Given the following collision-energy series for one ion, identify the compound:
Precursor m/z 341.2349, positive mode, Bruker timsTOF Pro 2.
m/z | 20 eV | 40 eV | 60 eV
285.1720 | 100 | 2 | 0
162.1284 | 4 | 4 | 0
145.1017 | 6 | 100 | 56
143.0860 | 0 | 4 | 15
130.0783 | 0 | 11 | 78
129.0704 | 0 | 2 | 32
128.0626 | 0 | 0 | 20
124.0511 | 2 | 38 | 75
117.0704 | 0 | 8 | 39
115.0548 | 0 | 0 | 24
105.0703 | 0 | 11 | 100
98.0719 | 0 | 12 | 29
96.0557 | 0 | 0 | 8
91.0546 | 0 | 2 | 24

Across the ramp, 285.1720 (C16H21N4O+) is the base peak at the low end and 105.0703 (C8H9+) at the high end.
{"adduct": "[M+H]+", "fragments": "285.1720 C16H21N4O+; 145.1017 C11H13+; 143.0860 C11H11+; 130.0783 C10H10+; 129.0704 C10H9+; 128.0626 C10H8+; 124.0511 C5H6N3O+; 117.0704 C9H9+", "formula": "C20H28N4O", "smiles": "C1(c2ccc(C)cc2)CCCN1C(=O)Nc1cc(C)nn1C(C)(C)C"}
